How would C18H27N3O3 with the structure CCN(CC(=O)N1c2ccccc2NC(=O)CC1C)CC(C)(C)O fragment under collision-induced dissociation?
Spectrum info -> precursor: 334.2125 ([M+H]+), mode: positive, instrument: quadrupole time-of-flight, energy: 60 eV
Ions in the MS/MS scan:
# tall, over 30%
112.113 84.082 100.113
# medium, 5 to 30%
82.066 130.123 119.061 133.076 132.068 97.089 131.061 98.097 135.092 157.077 121.076 99.104 147.092
CCS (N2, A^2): 176.3
